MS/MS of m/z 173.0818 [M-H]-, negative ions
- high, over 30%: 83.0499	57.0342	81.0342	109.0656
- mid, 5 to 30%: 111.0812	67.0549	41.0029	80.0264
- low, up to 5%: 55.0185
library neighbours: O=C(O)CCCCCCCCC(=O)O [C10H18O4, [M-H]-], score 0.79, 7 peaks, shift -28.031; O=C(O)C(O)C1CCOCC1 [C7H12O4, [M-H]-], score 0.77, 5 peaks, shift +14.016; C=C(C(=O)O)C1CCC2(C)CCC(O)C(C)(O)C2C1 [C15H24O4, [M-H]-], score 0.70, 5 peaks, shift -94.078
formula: C8H14O4
fragments: 83.0499 C5H7O-; 81.0342 C5H5O-; 57.0342 C3H5O-
class: Fatty acids and conjugates
smiles: O=C(O)CCCCCCC(=O)O
name: Octanedioic acid
reported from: Stellaria dichotoma, Rhodiola sacra, Trichosanthes tricuspidata, Trichosanthes kirilowii
instrument: Orbitrap ID-X
collision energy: 60% (normalized)
